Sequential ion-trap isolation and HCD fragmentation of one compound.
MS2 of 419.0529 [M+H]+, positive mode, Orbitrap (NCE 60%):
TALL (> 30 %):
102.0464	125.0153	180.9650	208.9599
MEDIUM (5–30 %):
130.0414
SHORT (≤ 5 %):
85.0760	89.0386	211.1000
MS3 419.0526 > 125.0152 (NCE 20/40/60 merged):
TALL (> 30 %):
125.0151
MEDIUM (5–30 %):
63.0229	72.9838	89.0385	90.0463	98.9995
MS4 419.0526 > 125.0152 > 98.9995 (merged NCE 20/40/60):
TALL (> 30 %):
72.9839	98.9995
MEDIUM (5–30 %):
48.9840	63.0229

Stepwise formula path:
C20H21BrClN2O+ -(C13H15BrN2O)-> C7H6Cl+ -(C2H2)-> C5H4Cl+
1. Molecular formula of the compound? C20H20BrClN2O
2. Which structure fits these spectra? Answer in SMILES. O=C(C=Cc1ccc(Br)cc1)N1CCN(Cc2ccc(Cl)cc2)CC1
